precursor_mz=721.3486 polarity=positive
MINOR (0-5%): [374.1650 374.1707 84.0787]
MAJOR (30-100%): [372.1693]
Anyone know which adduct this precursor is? [2M+Na]+. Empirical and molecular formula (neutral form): C21H23N3O2. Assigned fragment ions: 372.1693 C21H23N3NaO2+. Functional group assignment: amide; urea; benzene ring. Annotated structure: O=C(Nc1cccc(C(=O)N2CC(Cc3ccccc3)C2)c1)NC1CC1. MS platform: Bruker timsTOF Pro 2. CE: 40 eV. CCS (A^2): 281.8.
